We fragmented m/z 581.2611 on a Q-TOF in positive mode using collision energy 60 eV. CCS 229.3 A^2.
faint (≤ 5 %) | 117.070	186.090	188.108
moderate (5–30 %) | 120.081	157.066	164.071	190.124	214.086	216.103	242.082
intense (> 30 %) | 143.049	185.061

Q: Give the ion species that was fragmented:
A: [2M+H]+
Q: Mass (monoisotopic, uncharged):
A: 290.1267
Q: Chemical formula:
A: C15H18N2O4
Q: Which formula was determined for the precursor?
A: C30H37N4O8+
Q: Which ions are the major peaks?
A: 216.103 C13H14NO2+; 185.061 C12H9O2+; 143.049 C10H7O+
Q: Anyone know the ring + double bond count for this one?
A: 8
Q: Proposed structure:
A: CN1C(=O)CCC(C(=O)NCC(=O)O)C1c1ccccc1
